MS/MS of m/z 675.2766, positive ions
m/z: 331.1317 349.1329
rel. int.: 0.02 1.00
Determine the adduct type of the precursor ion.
[2M+Na]+
What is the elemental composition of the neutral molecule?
C16H20F2N2O3
Which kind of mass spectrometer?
Bruker timsTOF Pro 2
Collision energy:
60 eV
CCS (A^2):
244.6
